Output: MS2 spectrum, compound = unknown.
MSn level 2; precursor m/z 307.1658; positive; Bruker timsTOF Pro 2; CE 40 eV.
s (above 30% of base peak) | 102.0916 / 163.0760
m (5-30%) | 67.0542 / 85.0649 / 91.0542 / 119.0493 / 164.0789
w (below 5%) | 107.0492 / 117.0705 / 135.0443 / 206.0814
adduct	[M+H]+
formula	C16H22N2O4
smiles	O=C(NCCc1ccc2c(c1)OCCO2)NCC1CCOC1
